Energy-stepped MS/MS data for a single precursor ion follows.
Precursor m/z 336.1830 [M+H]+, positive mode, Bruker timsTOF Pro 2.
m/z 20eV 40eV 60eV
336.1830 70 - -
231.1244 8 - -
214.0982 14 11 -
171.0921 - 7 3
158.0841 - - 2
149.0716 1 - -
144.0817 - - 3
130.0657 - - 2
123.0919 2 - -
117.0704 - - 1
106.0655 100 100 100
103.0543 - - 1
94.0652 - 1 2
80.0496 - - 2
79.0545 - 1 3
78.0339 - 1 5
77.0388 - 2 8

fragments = 214.0982 C12H12N3O+, 106.0655 C7H8N+
formula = C19H21N5O
smiles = O=C(NCCc1ccncc1)NCCc1ccc(-n2cccn2)cc1
